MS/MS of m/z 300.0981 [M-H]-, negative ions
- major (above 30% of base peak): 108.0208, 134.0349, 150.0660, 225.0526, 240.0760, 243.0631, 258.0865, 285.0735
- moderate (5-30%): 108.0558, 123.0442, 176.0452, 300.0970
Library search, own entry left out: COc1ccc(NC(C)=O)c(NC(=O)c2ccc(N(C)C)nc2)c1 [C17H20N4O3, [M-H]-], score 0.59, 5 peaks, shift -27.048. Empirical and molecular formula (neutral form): C15H15N3O4. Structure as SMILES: c1c(OC)ccc(Oc2ncccc2NC(C)=O)c1C(N)=O. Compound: 2-{[3-(acetylamino)-2-pyridinyl]oxy}-5-methoxybenzamide. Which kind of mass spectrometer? Orbitrap ID-X. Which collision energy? NCE 30.
